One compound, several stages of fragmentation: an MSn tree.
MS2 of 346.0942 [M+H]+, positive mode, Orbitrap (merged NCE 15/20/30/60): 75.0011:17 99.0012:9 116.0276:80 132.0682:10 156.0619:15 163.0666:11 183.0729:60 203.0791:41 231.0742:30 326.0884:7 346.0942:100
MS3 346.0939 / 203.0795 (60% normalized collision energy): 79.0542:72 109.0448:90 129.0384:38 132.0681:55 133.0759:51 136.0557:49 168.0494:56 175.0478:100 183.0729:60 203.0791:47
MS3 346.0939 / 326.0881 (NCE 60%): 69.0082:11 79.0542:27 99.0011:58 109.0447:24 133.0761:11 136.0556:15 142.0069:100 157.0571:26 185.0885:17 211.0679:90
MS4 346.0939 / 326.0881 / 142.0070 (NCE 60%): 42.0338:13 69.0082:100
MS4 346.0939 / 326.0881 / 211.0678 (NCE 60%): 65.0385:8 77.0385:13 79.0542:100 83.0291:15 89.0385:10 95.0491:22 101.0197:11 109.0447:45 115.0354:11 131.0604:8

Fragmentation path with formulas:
C13H15F3N5OS+, minus C4H5N3OS gives C9H10F3N2+
C13H15F3N5OS+, minus FH gives C13H14F2N5OS+, minus C9H10F2N2 gives C4H4N3OS+
C13H15F3N5OS+, minus FH gives C13H14F2N5OS+, minus C3H5N3S gives C10H9F2N2O+
Formula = C13H14F3N5OS
Smiles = Cc1nnc(NC(=O)Cn2nc(C(F)(F)F)c3c2CCCC3)s1
Name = N-(5-methyl-1,3,4-thiadiazol-2-yl)-2-[3-(trifluoromethyl)-4,5,6,7-tetrahydro-1H-indazol-1-yl]acetamide
